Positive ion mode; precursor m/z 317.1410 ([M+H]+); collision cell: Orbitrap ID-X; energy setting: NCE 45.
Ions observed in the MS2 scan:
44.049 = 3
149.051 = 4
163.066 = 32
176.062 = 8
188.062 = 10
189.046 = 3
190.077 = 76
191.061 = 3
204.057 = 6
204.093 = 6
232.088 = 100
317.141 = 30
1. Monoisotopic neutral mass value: 316.1336
2. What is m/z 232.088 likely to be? C12H11FN3O+
3. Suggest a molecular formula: C16H17FN4O2
4. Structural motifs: amide; aniline nitrogen; benzene ring; morpholine; pyrimidine; aryl fluoride
5. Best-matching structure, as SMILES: O=C(NC1CC1)C1CN(c2ncnc3ccc(F)cc23)CCO1
